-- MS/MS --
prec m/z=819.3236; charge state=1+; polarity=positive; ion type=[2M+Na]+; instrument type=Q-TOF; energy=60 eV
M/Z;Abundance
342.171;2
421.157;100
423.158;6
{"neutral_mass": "398.1664", "formula": "C22H26N2O3S"}
